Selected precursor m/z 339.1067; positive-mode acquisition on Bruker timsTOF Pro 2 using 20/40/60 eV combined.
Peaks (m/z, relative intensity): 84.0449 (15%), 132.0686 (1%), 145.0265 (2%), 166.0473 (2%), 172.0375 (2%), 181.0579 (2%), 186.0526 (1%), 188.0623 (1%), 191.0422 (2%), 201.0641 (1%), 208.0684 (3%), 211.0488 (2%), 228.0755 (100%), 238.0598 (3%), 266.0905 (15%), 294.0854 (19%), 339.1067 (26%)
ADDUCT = [M+H]+
PRECURSOR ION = C15H14F3N4O2+
FRAGMENTS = 294.0854 C14H11F3N3O+, 228.0755 C10H9F3N3+, 84.0449 C4H6NO+
NEUTRAL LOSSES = CH3NO (formamide (or NH3 + CO)) to 294.0854
FORMULA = C15H13F3N4O2
GROUPS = amide, lactam, benzene ring, pyrazole, trifluoromethyl
SMILES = O=C1CCC(C(=O)Nc2ccn(-c3cccc(C(F)(F)F)c3)n2)N1
